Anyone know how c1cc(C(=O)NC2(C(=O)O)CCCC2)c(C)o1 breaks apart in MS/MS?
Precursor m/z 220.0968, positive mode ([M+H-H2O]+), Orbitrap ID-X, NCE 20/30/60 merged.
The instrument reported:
43.0177 7%, 53.0383 3%
89.0382 5%, 109.0283 100%
142.0416 12%, 149.0242 3%
174.0665 6%, 174.0916 2%
192.1018 33%
